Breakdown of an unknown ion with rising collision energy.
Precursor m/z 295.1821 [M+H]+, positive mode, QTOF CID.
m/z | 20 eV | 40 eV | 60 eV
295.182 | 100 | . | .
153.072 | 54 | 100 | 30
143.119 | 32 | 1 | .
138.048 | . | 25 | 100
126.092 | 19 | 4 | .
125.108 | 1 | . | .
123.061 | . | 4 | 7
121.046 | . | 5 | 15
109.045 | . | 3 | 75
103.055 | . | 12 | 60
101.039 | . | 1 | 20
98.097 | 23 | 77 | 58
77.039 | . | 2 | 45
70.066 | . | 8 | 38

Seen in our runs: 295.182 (C16H24FN2O2+) tops the low-energy scan, 138.048 (C8H7FO+) tops the high-energy scan.
Major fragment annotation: 153.072 C9H10FO+; 143.119 C7H15N2O+; 138.048 C8H7FO+; 126.092 C7H12NO+; 121.046 C8H6F+; 109.045 C7H6F+; 101.039 C8H5+; 98.097 C6H12N+
Provide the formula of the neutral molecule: C16H23FN2O2
Name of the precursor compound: N-[1-(4-fluoro-3-methoxyphenyl)ethyl]-3-methylpiperidine-3-carboxamide
Proposed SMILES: COc1cc(C(C)NC(=O)C2(C)CCCNC2)ccc1F
